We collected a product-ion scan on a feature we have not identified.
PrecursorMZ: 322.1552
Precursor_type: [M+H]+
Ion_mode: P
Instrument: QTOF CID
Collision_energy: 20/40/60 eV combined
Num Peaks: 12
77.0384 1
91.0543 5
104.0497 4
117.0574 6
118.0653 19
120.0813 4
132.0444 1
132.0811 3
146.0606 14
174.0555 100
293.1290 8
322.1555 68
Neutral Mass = 321.1477
Precursor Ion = C19H20N3O2+
Fragments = 174.0555 C10H8NO2+; 146.0606 C9H8NO+; 118.0653 C8H8N+
Diagnostic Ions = 91.0543 = benzyl/tropylium
Formula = C19H19N3O2
Rdbe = 12
Groups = amide, lactam, secondary amine, benzene ring
Smiles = O=C1CCc2cc(C(=O)Nc3ccc4c(c3)CNCC4)ccc2N1
